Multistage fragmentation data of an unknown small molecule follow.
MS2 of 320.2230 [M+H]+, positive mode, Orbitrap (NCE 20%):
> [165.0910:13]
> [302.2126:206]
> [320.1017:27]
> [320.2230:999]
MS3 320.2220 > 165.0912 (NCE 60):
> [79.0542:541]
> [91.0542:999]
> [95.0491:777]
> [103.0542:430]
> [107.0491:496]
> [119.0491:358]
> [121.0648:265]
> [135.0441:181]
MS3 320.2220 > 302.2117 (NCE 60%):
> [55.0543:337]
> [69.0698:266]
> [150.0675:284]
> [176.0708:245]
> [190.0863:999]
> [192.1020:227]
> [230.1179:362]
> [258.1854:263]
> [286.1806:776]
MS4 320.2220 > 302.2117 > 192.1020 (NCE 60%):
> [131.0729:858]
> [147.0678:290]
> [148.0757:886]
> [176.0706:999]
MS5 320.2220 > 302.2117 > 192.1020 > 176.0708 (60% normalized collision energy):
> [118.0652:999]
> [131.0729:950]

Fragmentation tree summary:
C19H30NO3+ -(C9H17NO)-> C10H13O2+
C19H30NO3+ -(H2O)-> C19H28NO2+ -(C8H14)-> C11H14NO2+ -(CH4)-> C10H10NO2+
- What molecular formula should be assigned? C19H29NO3
- Chemical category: Tetrahydroisoquinolines
- What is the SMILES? COc1cc2c(cc1OC)C1CC(O)C(CC(C)C)CN1CC2
